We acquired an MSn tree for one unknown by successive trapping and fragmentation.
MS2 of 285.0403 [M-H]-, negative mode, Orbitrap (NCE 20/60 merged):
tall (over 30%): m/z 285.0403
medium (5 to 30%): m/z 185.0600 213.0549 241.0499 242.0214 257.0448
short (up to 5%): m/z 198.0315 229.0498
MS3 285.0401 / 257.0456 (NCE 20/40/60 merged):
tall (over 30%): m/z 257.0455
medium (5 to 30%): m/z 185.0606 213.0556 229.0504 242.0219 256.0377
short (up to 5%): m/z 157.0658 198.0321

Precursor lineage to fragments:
C15H9O6-, minus CO gives C14H9O5-
Which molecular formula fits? C15H10O6. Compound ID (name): 3-hydroxymorindone. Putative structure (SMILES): Cc1c(O)cc2c(c1O)C(=O)c1ccc(O)c(O)c1C2=O. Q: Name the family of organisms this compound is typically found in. Rubiaceae.
